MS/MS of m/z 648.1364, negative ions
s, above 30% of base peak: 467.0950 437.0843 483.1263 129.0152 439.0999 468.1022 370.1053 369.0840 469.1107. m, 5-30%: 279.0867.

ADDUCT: [M-H]-
FORMULA: C31H25F2N5O7S
RDBE: 21
SMILES: COc1ncc(-c2ccc3c(Nc4cc(Oc5cc(F)cc(F)c5)cc(C(=O)O)c4)c(S(=O)(=O)NC4CC4)cnc3c2)c(OC)n1
INSTRUMENT: Orbitrap ID-X
COLLISION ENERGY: NCE 60
